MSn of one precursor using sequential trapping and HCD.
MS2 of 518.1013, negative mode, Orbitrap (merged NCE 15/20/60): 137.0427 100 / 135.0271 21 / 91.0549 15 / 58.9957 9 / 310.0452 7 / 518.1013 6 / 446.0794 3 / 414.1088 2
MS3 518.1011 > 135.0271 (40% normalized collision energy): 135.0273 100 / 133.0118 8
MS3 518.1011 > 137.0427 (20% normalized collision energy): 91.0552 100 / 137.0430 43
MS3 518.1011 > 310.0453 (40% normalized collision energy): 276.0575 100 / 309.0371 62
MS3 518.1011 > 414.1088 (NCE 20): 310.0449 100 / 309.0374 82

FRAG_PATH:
C29H25ClNO2S2- -(C21H18ClNO2S)-> C8H7S-
C29H25ClNO2S2- -(C21H16ClNO2S)-> C8H9S-
C29H25ClNO2S2- -(C11H12O2S)-> C18H13ClNS-
C29H25ClNO2S2- -(C3H4O2S)-> C26H21ClNS-
Q: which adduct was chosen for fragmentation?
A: [M-H]-
Q: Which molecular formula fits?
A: C29H26ClNO2S2
Q: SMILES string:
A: c1cccc(CCSC(SCCC(=O)O)c2ccc(C=Cc3ccnc4cc(Cl)ccc34)cc2)c1
